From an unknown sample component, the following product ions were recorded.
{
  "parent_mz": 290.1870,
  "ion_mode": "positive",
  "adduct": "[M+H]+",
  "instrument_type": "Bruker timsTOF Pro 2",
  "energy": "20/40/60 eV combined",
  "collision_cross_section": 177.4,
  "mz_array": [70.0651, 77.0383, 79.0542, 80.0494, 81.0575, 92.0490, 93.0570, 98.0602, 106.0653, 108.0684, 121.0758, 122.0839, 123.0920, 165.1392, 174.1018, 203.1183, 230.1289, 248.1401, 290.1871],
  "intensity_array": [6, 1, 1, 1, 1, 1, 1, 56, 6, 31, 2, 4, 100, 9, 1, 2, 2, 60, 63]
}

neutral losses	C3H6 (propene) to 248.1401
formula	C16H23N3O2
smiles	CC(C)N(C)c1cccc(NC(=O)C2CCCC(=O)N2)c1
